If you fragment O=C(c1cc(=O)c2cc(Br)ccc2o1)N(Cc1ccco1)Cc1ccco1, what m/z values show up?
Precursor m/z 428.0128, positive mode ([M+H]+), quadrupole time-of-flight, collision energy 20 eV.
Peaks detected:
│ mz │ relative abundance │ annotation │
│ 81.0334 │ 100 │ C5H5O+ │
│ 176.0707 │ 6 │ C10H10NO2+ │
│ 224.9561 │ 4 │ C9H6BrO2+ │
│ 292.9603 │ 3 │  │
│ 345.9620 │ 5 │  │
│ 345.9720 │ 13 │ C15H9BrNO4+ │
│ 346.9771 │ 8 │ C15H10BrNO4+ │
│ 347.9691 │ 17 │  │
│ 361.9865 │ 5 │  │
│ 428.0135 │ 82 │ C20H15BrNO5+ │
CCS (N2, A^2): 188.8
